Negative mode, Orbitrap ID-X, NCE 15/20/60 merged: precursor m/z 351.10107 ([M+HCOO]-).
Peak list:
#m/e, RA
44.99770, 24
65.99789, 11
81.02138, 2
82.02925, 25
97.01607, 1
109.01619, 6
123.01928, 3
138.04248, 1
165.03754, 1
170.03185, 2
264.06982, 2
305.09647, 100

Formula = C15H18N2O3S
Smiles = Cc1oncc1C(=O)NCC1(c2cccs2)CCOCC1
